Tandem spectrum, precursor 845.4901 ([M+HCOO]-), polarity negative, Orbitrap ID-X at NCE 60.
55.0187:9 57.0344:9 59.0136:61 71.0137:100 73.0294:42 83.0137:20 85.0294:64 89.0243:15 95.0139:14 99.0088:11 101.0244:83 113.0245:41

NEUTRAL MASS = 800.4922
FORMULA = C42H72O14
FRAGMENTS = 101.0244 C4H5O3-; 85.0294 C4H5O2-; 73.0294 C3H5O2-; 71.0137 C3H3O2-; 59.0136 C2H3O2-
DIAGNOSTIC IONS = 113.0245 = hexuronic-acid or hexose ring fragment, 59.0136 = acetate or sugar cross-ring ion
CLASS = Steroidal glycosides
SMILES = CC(CCC(O)C(C)(C)O)C1CCC2(C)C3CC=C4C(CCC(OC5OC(COC6OC(CO)C(O)C(O)C6O)C(O)C(O)C5O)C4(C)C)C3(C)C(O)CC12C
NAME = Mogroside II-A2
